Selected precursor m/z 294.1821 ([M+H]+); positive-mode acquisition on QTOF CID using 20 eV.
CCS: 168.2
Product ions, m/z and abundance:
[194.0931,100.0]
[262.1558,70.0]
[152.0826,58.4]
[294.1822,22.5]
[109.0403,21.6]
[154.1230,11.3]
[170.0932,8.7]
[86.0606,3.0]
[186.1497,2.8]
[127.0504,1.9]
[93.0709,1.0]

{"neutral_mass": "293.1739", "neutral_losses": "CH4O (methanol) to 262.1558", "formula": "C15H23N3O3", "rdbe": "6", "groups": "amide, methoxy, morpholine, imidazole", "smiles": "COC1CCCC1C1COCCN1C(=O)c1c[nH]c(C)n1"}
